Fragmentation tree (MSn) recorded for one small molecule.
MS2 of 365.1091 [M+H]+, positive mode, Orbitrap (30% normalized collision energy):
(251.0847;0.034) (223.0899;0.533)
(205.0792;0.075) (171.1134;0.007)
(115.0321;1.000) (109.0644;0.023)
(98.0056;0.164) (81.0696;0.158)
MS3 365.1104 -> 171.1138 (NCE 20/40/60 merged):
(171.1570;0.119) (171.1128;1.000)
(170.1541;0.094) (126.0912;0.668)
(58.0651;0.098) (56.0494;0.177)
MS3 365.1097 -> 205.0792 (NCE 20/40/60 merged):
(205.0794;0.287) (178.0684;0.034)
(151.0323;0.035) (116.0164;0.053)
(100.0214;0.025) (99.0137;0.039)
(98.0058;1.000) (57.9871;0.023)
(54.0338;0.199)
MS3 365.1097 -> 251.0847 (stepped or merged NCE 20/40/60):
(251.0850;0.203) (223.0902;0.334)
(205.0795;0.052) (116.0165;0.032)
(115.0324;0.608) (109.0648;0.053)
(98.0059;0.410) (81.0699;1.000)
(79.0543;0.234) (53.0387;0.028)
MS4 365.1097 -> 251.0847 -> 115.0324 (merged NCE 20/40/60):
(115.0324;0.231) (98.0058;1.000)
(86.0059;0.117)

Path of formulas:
C16H21N4O2S2+ -(C8H6N2S2)-> C8H15N2O2+
C16H21N4O2S2+ -(C5H8N2O2S)-> C11H13N2S+
C16H21N4O2S2+ -(C4H6N2S)-> C12H15N2O2S+ -(C8H8O2)-> C4H7N2S+
Write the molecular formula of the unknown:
C16H20N4O2S2
Write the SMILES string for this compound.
O=C(NCc1nccs1)C1CCC(C(=O)NCc2nccs2)CC1
Which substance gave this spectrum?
(1r,4r)-N1,N4-bis[(1,3-thiazol-2-yl)methyl]cyclohexane-1,4-dicarboxamide
